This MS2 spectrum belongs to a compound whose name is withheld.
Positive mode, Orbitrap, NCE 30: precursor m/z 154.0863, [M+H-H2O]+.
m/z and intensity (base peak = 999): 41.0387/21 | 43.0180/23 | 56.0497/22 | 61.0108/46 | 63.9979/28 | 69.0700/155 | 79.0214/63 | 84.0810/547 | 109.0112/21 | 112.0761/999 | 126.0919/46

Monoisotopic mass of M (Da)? 171.0895
What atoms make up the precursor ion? C8H12NO2+
Which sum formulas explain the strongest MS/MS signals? 126.0919 C7H12NO+, 112.0761 C6H10NO+, 84.0810 C5H10N+, 69.0700 C5H9+
Assign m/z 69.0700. C5H9+
Parent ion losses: CO (carbon monoxide) to 126.0919; C2H2O (ketene) to 112.0761
Structurally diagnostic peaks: 84.0810 = tetrahydropyridinium (piperidine type)
Molecular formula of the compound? C8H13NO3
Sum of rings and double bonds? 3
What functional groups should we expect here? carboxylic acid; amide; piperidine
In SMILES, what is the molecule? O=C(C)N1CCCC(C(=O)O)C1
